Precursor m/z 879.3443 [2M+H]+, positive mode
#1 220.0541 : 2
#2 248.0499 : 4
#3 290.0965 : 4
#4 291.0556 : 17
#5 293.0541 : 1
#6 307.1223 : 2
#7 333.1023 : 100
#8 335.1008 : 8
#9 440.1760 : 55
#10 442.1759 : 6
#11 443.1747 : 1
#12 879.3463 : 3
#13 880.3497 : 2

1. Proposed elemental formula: C22H25N5O3S
2. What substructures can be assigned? amide; imide; methoxy; urea; thioether; benzene ring
3. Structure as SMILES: COc1ccc(-c2nnc(SCC(=O)NC(=O)NCc3ccccc3)n2C(C)C)cc1
4. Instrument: Bruker timsTOF Pro 2
5. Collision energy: 20/40/60 eV combined
6. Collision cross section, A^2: 280.5
